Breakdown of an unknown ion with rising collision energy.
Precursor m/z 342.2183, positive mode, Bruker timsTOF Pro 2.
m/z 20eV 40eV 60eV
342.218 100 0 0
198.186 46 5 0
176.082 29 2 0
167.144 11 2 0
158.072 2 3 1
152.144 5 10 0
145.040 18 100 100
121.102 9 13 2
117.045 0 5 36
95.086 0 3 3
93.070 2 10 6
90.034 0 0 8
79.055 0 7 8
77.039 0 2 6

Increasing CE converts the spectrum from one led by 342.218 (C20H28N3O2+) to one led by 145.040 (C8H5N2O+).
Anyone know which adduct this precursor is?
[M+H]+
Fragment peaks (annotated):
198.186 C12H24NO+, 176.082 C9H10N3O+, 167.144 C11H19O+, 145.040 C8H5N2O+, 121.102 C9H13+, 117.045 C7H5N2+
What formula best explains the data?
C20H27N3O2
Structure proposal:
c12cccnc1c(C(=O)N(C)C1CC(OCC)C13CCCCC3)c[nH]2
State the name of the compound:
N-{3-ethoxyspiro[3.5]nonan-1-yl}-N-methyl-1H-pyrrolo[3,2-b]pyridine-3-carboxamide
